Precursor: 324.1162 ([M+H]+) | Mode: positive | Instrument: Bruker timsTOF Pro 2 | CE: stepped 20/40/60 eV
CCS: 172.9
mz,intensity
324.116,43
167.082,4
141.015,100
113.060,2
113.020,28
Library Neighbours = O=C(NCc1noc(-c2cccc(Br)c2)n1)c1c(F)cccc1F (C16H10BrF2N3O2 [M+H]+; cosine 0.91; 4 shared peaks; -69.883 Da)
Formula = C15H15F2N3O3
Smiles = O=C(NCc1nnc(C2CCCOC2)o1)c1cccc(F)c1F
